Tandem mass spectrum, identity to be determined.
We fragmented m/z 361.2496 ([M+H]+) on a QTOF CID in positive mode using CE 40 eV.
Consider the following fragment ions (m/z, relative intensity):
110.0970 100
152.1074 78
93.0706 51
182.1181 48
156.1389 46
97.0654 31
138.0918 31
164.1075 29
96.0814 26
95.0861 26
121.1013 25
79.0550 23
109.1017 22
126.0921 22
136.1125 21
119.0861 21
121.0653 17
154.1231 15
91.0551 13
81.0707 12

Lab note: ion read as [M+H]+, so M = 361.2496 - 1.0073 = 360.2423 Da.
20 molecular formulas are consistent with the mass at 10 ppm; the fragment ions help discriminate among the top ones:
C14H32N8OS +1.0 ppm, 100%
C21H32N2O3 +2.9 ppm, 100%
C15H33N6O2P +5.7 ppm, 100%
Candidate C21H32N2O3 preferred (+2.9 ppm, RDBE 7); candidates such as C14H32N8OS achieve the same coverage only with more heteroatom kinds.
Fragments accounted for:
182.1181 C10H16NO2+, loss of C11H17NO
156.1389 C9H18NO+, loss of C12H15NO2
152.1074 C9H14NO+, loss of C12H19NO2
138.0918 C8H12NO+, loss of C13H21NO2
110.0970 C7H12N+, loss of C14H21NO3
97.0654 C6H9O+, loss of C15H24N2O2
93.0706 C7H9+, loss of C14H24N2O3
Fragment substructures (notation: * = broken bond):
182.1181 *C(=O)N1CCCC2(CCOCC2)C1
156.1389 *N1CCCC2(CCOCC2)C1
152.1074 *N1CCCC2(CCOCC2)C1
93.0706 *Cc1cccc(*)c1
Final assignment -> N-[2-(3-propoxyphenyl)ethyl]-9-oxa-2-azaspiro[5.5]undecane-2-carboxamide, C21H32N2O3, O=C(NCCc1cccc(OCCC)c1)N1CCCC2(CCOCC2)C1
